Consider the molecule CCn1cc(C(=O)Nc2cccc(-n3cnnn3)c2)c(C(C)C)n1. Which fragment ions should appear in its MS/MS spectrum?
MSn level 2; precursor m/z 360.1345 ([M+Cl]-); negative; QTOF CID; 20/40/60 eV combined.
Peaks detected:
tall (> 30 %) | 324.1580 [C16H18N7O-]
medium (5–30 %) | 131.0485,158.0358,296.1515
short (≤ 5 %) | 132.0566 [C7H6N3-],280.1246
